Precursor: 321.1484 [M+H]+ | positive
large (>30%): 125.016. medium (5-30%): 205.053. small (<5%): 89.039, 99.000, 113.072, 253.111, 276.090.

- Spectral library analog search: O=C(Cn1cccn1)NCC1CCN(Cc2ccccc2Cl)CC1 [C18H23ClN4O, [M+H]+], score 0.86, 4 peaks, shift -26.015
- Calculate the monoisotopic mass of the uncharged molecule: 320.1404
- Proposed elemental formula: C16H21ClN4O
- Marker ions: 125.016 = chlorobenzyl
- Candidate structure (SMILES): CN(C)CCN(Cc1ccc(Cl)cc1)C(=O)Cn1cccn1
- Instrument: Bruker timsTOF Pro 2
- Energy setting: 40 eV
- Collision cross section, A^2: 171.6
